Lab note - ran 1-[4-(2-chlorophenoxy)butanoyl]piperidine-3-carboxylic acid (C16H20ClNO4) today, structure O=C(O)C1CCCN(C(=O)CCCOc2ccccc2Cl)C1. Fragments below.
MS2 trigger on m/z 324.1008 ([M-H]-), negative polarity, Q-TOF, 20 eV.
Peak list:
# less abundant [5 to 30%]
196.0977 [C10H14NO3-]
# abundant [over 30%]
126.9952 [C6H4ClO-] 128.0712 [C6H10NO2-] 324.1005 [C16H19ClNO4-]
CCS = 176.2
